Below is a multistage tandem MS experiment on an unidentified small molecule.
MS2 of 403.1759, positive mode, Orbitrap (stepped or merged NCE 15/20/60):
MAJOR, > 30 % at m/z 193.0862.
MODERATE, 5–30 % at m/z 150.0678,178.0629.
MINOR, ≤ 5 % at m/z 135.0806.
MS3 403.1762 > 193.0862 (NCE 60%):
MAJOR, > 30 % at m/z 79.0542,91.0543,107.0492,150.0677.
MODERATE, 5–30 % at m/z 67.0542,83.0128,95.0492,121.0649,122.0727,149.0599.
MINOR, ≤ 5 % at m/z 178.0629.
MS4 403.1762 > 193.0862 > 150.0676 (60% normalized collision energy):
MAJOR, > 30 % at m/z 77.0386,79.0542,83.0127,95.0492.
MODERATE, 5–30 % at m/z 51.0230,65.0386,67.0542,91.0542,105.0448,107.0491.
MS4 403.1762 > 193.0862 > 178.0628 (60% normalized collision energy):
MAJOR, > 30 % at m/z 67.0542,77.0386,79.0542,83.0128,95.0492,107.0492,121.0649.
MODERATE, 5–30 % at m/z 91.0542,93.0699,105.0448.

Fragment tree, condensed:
C22H27O7+ -(C11H14O4)-> C11H13O3+ -(C2H3O)-> C9H10O2+
C22H27O7+ -(C11H14O4)-> C11H13O3+ -(CH3)-> C10H10O3+
Which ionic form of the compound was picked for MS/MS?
[M+H]+
What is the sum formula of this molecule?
C22H26O7
SMILES:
COc1c(C)c(O)c(C)c(C)c1C(=O)Oc1c(C)c(C)c(C(=O)O)c(OC)c1C
